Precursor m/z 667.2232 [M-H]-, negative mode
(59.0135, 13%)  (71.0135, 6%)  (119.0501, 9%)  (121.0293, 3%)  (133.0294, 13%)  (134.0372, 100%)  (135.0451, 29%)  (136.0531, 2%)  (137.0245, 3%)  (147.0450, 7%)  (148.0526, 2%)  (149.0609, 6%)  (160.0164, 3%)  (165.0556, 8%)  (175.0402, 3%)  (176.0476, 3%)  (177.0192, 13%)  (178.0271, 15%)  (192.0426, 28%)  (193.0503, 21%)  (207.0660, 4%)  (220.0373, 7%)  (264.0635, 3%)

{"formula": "C31H40O16", "fragments": "193.0503 C10H9O4-, 192.0426 C10H8O4-, 178.0271 C9H6O4-, 135.0451 C8H7O2-, 134.0372 C8H6O2-", "smiles": "COc1ccc(C=CC(=O)OC2C(C)OC(OC3C=C(CO)C4C(OC5OC(CO)C(O)C(O)C5O)OC=CC34)C(O)C2O)cc1O", "name": "Scropheanoside I", "instrument": "Orbitrap ID-X", "collision_energy": "NCE 60%"}
